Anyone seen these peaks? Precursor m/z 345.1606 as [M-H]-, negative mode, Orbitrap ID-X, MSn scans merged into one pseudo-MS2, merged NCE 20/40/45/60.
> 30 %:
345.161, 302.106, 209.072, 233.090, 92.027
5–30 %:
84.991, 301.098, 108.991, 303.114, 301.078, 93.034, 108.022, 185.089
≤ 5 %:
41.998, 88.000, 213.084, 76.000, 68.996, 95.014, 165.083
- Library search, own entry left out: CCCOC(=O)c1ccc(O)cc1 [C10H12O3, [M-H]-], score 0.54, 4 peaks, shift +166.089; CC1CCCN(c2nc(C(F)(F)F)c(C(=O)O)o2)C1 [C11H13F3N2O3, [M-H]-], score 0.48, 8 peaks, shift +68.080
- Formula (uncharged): C22H22N2O2
- What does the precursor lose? C3H6 (propene) to 303.114
- Notes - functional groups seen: amide, benzene ring, pyridine
- Assigned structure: CCCOc1cccc(C(=O)Nc2ccc(Cc3ccncc3)cc2)c1
